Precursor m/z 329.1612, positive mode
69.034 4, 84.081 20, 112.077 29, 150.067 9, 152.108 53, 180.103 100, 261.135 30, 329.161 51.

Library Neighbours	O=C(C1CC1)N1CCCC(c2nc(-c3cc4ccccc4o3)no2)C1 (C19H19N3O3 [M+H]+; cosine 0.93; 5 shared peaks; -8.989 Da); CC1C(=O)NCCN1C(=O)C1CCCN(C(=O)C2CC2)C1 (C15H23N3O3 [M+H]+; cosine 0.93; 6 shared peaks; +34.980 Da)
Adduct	[M+H]+
Formula	C17H20N4O3
Groups	amide; methoxy; pyridine; piperidine
Smiles	C1(C(=O)N2CCCC(c3nc(-c4ccc(OC)nc4)no3)C2)CC1
Instrument	Bruker timsTOF Pro 2
Collision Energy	20 eV
Ccs	175.8
